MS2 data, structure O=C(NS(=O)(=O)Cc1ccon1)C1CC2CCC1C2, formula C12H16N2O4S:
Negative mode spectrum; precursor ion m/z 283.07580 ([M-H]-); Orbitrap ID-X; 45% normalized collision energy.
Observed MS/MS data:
big peaks (30-100%) at m/z 41.99804 [CNO-] 138.09170 [C8H12NO-].
mid-size peaks (5-30%) at m/z 77.96493 [NO2S-] 162.09168.
small peaks (0-5%) at m/z 65.03909 [C5H5-] 68.01360 [C3H2NO-] 69.03399 79.95678 [O3S-] 80.01362 [C4H2NO-] 98.02417 163.11212 283.07486 [C12H15N2O4S-].
